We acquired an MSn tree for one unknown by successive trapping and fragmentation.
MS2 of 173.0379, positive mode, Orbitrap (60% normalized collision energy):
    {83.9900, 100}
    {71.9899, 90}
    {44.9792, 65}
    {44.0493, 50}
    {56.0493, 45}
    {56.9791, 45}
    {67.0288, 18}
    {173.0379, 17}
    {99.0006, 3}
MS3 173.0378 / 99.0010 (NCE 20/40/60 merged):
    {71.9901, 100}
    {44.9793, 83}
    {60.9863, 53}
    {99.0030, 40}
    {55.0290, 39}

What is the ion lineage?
C6H9N2O2S+, minus C3H6O2 gives C3H3N2S+
{"adduct": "[M+H]+", "formula": "C6H8N2O2S", "name": "2-(ethylamino)-1,3-thiazole-4-carboxylic acid", "smiles": "CCNc1nc(C(=O)O)cs1"}
